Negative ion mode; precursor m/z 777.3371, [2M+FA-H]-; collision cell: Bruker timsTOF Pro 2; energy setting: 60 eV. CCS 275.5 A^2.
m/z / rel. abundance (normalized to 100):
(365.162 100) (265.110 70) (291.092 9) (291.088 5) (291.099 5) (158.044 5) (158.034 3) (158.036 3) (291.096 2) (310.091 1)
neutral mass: 366.1692
formula: C20H22N4O3
fragments: 365.162 C20H21N4O3-, 265.110 C15H13N4O-, 158.036 C8H4N3O-
name: tert-butyl N-({4-[(1H-indazol-7-yl)carbamoyl]phenyl}methyl)carbamate
smiles: CC(C)(C)OC(=O)NCc1ccc(C(=O)Nc2cccc3cn[nH]c23)cc1
